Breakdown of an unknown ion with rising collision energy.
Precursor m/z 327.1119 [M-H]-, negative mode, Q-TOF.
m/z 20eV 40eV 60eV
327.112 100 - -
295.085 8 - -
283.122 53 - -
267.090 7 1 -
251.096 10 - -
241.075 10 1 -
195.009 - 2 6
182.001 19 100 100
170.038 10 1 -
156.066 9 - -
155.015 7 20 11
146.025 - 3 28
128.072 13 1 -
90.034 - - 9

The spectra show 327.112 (C15H20ClN2O4-) as the strongest signal at low energy, with 182.001 (C8H5ClNO2-) taking its place at high energy.
FORMULA: C15H21ClN2O4
SMILES: COc1cc(Cl)c(C)cc1NC(=O)CN(CC(=O)O)C(C)C
